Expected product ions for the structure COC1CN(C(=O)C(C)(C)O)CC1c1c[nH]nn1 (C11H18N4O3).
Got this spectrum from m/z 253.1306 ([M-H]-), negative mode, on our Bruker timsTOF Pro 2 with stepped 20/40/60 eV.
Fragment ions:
tall, above 30% of base peak at m/z 135.0669; 167.0939; 195.0884; 253.1309.
medium, 5-30% at m/z 107.0486; 108.0564; 163.0620; 221.1039.
short, below 5% at m/z 107.0614; 120.0562.
